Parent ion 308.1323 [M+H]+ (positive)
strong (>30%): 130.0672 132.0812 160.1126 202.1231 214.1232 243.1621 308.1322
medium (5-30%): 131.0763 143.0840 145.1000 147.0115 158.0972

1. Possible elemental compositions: C13H22FNO4S (-1.1 ppm), C16H21NO3S (+2.6 ppm), C11H21F4NO2S (+6.9 ppm), C8H18ClN9O2 (-7.1 ppm); 31 CHNOPSFCl formulas within 10 ppm
2. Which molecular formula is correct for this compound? C16H21NO3S
3. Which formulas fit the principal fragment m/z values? 243.1621 C16H21NO+, 214.1232 C14H16NO+, 202.1231 C13H16NO+, 160.1126 C11H14N+, 132.0812 C9H10N+
4. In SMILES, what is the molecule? C1(CC)Cc2ccccc2CN1C(=O)CC1CS(=O)(=O)C1
5. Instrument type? Bruker timsTOF Pro 2
6. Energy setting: stepped 20/40/60 eV
7. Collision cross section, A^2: 170.5
